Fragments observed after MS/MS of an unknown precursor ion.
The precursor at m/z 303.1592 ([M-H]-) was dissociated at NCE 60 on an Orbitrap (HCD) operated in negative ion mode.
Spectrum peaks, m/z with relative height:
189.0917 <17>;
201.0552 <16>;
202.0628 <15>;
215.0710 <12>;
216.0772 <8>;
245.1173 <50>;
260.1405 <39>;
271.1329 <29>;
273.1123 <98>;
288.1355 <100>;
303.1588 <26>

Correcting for [M-H]-, the parent compound comes out at 303.1592 + 1.0073 = 304.1665 Da.
A 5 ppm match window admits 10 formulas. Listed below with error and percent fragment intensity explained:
C13H25ClN4O2 -0.4 ppm, 93%
C8H22F2N6O4 -1.9 ppm, 94%
C16H26F2OS -2.5 ppm, 93%
C18H24O4 -3.2 ppm, 98%
Best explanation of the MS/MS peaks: C18H24O4 (-3.2 ppm, RDBE 7).
Explaining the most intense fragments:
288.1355 C17H20O4-, loss of a methyl radical (CH3)
273.1123 C16H17O4-, loss of C2H6
271.1329 C17H19O3-, loss of methanol (CH4O)
260.1405 C16H20O3-, loss of C2H3O
245.1173 C15H17O3-, loss of C3H6O
Annotated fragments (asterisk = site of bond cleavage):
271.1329 *c1cc2c(cc1O)C1(C)CCC(O)C(C)(C)C1CC2=O
260.1405 *CC1(C)c2cc(O)c(OC)cc2C(=O)CC1C(*)(C)C
245.1173 *C(C)(C)C1CC(=O)c2cc(OC)c(O)cc2C1(*)C
Answer: 2,6-dihydroxy-7-methoxy-1,1,4a-trimethyl-3,4,10,10a-tetrahydro-2H-phenanthren-9-one; C18H24O4; COc1cc2c(cc1O)C1(C)CCC(O)C(C)(C)C1CC2=O
Can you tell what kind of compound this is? Prenol lipids / Diterpenoids
Which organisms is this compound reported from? Azadirachta indica
